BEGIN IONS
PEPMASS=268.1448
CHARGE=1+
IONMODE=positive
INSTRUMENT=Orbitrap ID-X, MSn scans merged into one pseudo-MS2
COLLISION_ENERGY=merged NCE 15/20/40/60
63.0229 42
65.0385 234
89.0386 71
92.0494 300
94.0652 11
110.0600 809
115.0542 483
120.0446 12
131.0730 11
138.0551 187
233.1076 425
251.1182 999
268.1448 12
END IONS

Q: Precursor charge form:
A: [M+H]+
Q: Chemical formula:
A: C16H17N3O
Q: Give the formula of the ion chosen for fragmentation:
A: C16H18N3O+
Q: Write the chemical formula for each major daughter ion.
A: 251.1182 C16H15N2O+, 233.1076 C16H13N2+, 115.0542 C9H7+
Q: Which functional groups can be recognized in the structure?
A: amide, primary amine, benzene ring, pyridine
Q: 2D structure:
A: Cc1cccc(C(=O)NC2Cc3ccccc3C2N)n1
Q: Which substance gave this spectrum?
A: N-[(1R,2R)-1-amino-2,3-dihydro-1H-inden-2-yl]-6-methylpyridine-2-carboxamide
